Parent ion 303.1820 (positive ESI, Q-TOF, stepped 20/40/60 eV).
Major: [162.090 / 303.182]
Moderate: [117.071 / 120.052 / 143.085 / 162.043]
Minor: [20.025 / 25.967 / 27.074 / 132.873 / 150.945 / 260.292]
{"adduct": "[M+H]+", "candidate_formulas": "C16H22N4O2 (+1.5 ppm), C11H25F3N4S (-1.6 ppm), C15H27ClN2O2 (-4.6 ppm), C13H26N4O2S (-9.7 ppm); 16 CHNOPSFCl formulas within 10 ppm", "formula": "C16H22N4O2", "groups": "amide; urea", "name": "1-[1-(1-cyclopropyl-2,5-dimethyl-1H-pyrrole-3-carbonyl)azetidin-3-yl]imidazolidin-2-one", "smiles": "Cc1cc(C(=O)N2CC(N3CCNC3=O)C2)c(C)n1C1CC1"}
